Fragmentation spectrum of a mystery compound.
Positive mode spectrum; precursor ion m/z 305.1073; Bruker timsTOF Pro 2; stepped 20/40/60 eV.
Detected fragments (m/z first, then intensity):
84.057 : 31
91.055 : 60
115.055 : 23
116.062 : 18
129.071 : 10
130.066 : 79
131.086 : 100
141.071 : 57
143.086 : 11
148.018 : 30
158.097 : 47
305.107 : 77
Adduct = [M+H]+
Formula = C14H16N4O2S
Smiles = Cn1nncc1S(=O)(=O)NC1C2CCc3ccccc3C21
